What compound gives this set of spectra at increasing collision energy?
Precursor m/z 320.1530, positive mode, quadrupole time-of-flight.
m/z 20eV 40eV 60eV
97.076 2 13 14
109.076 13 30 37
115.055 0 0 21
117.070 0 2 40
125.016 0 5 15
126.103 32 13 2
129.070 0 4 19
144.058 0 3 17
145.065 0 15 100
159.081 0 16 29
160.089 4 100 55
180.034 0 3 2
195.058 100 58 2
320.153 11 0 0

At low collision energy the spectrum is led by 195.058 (C11H12ClO+); at high energy, 145.065 (C10H9O+) takes over.
Q: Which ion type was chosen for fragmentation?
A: [M+H]+
Q: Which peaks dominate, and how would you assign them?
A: 195.058 C11H12ClO+; 159.081 C11H11O+; 145.065 C10H9O+; 129.070 C10H9+; 126.103 C6H12N3+; 125.016 C7H6Cl+; 117.070 C9H9+; 115.055 C9H7+
Q: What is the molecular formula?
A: C17H22ClN3O
Q: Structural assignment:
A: COc1ccc(Cl)c2c1CCCC2NCc1cc(C)nn1C
